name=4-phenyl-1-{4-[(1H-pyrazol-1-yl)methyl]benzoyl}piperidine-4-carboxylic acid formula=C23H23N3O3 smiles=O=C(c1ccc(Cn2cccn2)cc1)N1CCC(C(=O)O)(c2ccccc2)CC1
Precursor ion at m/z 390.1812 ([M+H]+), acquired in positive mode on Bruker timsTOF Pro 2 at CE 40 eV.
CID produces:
BEGIN PEAKS
304.1339 | 178 <C20H18NO2+>
294.1496 | 364 <C19H20NO2+>
276.1389 | 219 <C19H18NO+>
204.1024 | 176 <C12H14NO2+>
185.0714 | 601 <C11H9N2O+>
158.0971 | 180 <C11H12N+>
157.0766 | 445 <C10H9N2+>
91.0548 | 999 <C7H7+>
END PEAKS
